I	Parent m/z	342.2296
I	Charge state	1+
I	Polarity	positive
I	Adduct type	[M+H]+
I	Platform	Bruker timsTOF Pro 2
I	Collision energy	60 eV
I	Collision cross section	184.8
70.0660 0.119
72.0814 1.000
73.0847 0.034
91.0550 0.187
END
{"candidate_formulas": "C19H27N5O (+2.2 ppm), C19H35NS2 (+3.6 ppm), C11H31N7O3S (+4.1 ppm); 17 CHNOPSFCl formulas within 10 ppm", "formula": "C19H27N5O", "smiles": "CN(C)CCn1ccc(NC(=O)NCC2CC(c3ccccc3)C2)n1"}
